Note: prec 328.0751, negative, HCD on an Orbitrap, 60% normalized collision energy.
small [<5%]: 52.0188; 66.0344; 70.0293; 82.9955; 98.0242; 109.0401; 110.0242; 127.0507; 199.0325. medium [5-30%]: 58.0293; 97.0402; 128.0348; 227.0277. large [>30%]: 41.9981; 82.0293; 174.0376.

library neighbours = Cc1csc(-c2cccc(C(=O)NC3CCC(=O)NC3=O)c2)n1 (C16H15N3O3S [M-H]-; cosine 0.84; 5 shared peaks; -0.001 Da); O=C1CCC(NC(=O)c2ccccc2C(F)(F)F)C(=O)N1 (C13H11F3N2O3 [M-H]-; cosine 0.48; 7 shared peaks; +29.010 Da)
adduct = [M-H]-
neutral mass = 329.0834
candidate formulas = C9H9F6N7 (0.0 ppm), C13H13F2N3O5 (+0.2 ppm), C16H15N3O3S (-3.1 ppm), C9H20N3O6PS (+4.1 ppm); 35 CHNOPSFCl formulas within 5 ppm
formula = C16H15N3O3S
fragments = 227.0277 C12H7N2OS-, 174.0376 C10H8NS-, 82.0293 C4H4NO-, 58.0293 C2H4NO-, 41.9981 CNO-
smiles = Cc1nc(-c2cccs2)ccc1C(=O)NC1CCC(=O)NC1=O
